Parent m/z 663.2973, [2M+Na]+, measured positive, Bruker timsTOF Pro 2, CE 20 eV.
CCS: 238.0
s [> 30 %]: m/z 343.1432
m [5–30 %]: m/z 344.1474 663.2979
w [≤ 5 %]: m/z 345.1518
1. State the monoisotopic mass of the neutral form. 320.1536
2. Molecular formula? C17H21FN2O3
